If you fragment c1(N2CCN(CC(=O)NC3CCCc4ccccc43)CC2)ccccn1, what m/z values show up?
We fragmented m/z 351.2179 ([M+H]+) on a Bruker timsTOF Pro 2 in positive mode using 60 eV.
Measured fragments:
m/z 131.0863:100.0|91.0547:86.4|121.0768:45.7|147.0924:25.3|116.0625:20.1|129.0705:17.2|78.0345:11.0|115.0549:10.6|119.0612:5.2|128.0623:3.3|95.0618:2.7|132.0689:2.6
CCS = 190.7
